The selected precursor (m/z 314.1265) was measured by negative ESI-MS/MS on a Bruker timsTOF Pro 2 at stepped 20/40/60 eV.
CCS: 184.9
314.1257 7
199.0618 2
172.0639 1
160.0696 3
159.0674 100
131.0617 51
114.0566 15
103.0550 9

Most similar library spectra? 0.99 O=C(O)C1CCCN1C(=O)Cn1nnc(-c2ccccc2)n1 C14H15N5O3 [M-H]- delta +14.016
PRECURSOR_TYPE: [M-H]-
Predicted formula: C15H17N5O3
Identify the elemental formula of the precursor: C15H16N5O3-
Structure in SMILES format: Cc1ccc(-c2nnn(CC(=O)N3CCCC3C(=O)O)n2)cc1
